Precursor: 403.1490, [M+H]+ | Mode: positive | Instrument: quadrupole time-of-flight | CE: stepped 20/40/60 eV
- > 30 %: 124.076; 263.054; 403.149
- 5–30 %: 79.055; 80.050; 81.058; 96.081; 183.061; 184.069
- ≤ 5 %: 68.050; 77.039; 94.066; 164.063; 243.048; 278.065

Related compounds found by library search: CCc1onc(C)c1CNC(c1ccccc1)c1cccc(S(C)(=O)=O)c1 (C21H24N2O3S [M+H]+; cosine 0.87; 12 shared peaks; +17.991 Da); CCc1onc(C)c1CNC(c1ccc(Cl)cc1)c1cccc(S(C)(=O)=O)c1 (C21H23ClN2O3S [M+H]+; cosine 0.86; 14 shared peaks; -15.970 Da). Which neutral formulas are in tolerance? C21H23FN2O3S (+0.9 ppm), C20H25ClF2O4 (+1.9 ppm), C18H27ClF4OS (+2.5 ppm); 159 CHNOPSFCl formulas within 10 ppm. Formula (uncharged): C21H23FN2O3S. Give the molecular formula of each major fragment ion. 263.054 C14H12FO2S+; 124.076 C7H10NO+; 96.081 C6H10N+. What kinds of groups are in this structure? sulfone, secondary amine, benzene ring, aryl fluoride. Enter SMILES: CCc1onc(C)c1CNC(c1ccc(F)cc1)c1cccc(S(C)(=O)=O)c1.
